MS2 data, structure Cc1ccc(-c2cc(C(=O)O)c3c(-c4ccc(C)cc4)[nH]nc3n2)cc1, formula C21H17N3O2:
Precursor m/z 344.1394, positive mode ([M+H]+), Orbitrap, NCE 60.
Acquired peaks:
- S > 30 %: 344.1391,326.1288,301.1101,257.1199,256.1116,255.1041,243.1169,183.0917,168.0682,118.0650,91.0541
- M 5–30 %: 298.1329,283.1085,271.1350,270.1277
